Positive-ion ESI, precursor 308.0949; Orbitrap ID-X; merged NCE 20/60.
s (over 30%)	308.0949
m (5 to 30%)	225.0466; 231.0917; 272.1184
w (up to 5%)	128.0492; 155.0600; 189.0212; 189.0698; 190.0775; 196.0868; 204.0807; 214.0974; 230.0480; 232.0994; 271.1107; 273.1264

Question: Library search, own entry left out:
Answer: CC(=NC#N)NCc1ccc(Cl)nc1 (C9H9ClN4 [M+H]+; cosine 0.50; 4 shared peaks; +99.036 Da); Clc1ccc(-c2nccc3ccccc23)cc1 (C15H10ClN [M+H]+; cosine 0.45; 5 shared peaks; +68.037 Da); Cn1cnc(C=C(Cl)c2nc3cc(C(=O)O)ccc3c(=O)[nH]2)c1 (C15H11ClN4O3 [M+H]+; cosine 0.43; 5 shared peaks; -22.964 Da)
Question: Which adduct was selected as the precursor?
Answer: [M+H]+
Question: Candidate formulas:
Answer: C18H14ClN3 (0.0 ppm), C9H16F3NO7 (-0.9 ppm), C13H11F2N5O2 (-1.5 ppm), C10H20F3NO2S2 (-3.7 ppm), C16H18FNS2 (+3.8 ppm); 24 CHNOPSFCl formulas within 5 ppm
Question: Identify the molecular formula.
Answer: C18H14ClN3
Question: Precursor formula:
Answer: C18H15ClN3+
Question: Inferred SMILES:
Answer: Cc1nnc2n1-c1ccccc1C(c1ccc(Cl)cc1)=CC2
